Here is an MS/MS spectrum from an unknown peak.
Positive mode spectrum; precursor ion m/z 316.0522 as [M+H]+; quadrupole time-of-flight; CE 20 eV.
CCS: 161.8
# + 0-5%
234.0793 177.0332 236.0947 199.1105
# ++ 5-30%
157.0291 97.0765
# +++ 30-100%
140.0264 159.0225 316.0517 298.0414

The [M+H]+ assignment implies a neutral mass of 316.0522 - 1.0073 = 315.0449 Da.
Mass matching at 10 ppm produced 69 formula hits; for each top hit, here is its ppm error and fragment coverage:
C8H15FN3O5PS -1.5 ppm, 100%
C12H14ClN3O3S +1.5 ppm, 100%
C9H15ClFN3O4S -2.1 ppm, 100%
C10H13N5O3S2 -3.4 ppm, 99%
Coverage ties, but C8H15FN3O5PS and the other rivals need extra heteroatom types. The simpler C12H14ClN3O3S is right (+1.5 ppm; RDBE 7).
Fragment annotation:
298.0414 C12H13ClN3O2S+, loss of water (H2O)
159.0225 C5H7N2O2S+, loss of C7H8ClNO
140.0264 C7H7ClN+, loss of C5H8N2O3S
97.0765 C5H9N2+, loss of C7H6ClNO3S
Explained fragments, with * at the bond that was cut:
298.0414 *Cc1cccc(NS(=O)(=O)c2cn(C)c(C)n2)c1Cl
159.0225 *S(=O)(=O)c1cn(C)c(C)n1
140.0264 *Cc1cccc(N*)c1Cl
97.0765 *c1cn(C)c(C)n1
Match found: C12H14ClN3O3S / Cc1nc(S(=O)(=O)Nc2cccc(CO)c2Cl)cn1C
